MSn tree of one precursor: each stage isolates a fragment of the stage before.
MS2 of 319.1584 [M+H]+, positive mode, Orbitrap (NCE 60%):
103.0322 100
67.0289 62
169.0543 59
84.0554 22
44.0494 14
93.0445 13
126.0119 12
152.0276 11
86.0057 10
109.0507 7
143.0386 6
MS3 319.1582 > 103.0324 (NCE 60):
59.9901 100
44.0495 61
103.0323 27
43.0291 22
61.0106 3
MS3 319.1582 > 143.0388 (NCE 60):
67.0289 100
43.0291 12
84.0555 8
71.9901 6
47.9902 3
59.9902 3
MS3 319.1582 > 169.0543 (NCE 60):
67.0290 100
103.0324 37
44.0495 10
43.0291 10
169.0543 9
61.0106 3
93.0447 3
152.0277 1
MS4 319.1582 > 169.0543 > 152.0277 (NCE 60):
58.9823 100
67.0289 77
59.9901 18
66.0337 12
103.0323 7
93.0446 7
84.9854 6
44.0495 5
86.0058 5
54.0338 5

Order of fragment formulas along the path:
C16H23N4OS+ -(C12H16O)-> C4H7N4S+
C16H23N4OS+ -(C10H14O)-> C6H9N4S+ -(H3N)-> C6H6N3S+
Formula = C16H22N4OS
Smiles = Cc1ccc(C(C)C)c(OCCSc2nc(N)cc(N)n2)c1
Name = 6-amino-2-{[2-(2-isopropyl-5-methylphenoxy)ethyl]sulfanyl}-4-pyrimidinylamine
